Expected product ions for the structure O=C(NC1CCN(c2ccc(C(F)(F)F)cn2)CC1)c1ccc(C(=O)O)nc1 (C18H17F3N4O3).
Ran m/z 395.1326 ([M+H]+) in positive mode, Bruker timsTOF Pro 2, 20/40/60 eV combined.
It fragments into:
Peak  m/z  Height  Ion
1  395.1331  0.186  C18H18F3N4O3+
2  375.1268  0.840  C18H17F2N4O3+
3  349.1273  0.030  C17H16F3N4O+
4  331.1372  1.000
5  311.1310  0.181
6  277.0905  0.051
7  229.0954  0.186  C11H12F3N2+
8  227.0799  0.032  C11H10F3N2+
9  209.0896  0.071
10  201.0643  0.184  C9H8F3N2+
11  189.1030  0.075
12  175.0485  0.787  C7H6F3N2+
13  161.0715  0.035  C9H9N2O+
14  155.0422  0.139
15  148.0375  0.026  C6H5F3N+
16  146.0218  0.141  C6H3F3N+
17  143.0422  0.057
18  128.0311  0.048  C6H4F2N+
19  106.0294  0.237
20  78.0349  0.129
Collision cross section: 196.6
